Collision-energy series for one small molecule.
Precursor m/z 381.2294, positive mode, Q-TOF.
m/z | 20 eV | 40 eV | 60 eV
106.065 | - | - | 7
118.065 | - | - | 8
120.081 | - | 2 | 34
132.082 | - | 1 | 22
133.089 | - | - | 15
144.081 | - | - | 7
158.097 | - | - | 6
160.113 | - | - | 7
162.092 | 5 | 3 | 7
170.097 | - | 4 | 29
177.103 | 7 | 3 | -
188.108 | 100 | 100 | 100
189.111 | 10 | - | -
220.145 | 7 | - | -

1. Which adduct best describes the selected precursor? [M+H]+
2. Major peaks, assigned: 188.108 C12H14NO+; 170.097 C12H12N+; 133.089 C9H11N+; 132.082 C9H10N+; 120.081 C8H10N+
3. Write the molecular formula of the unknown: C22H28N4O2
4. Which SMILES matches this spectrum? CC(NC(=O)N1CCC(n2cccc2)CC1)c1ccc(N2CCCC2=O)cc1
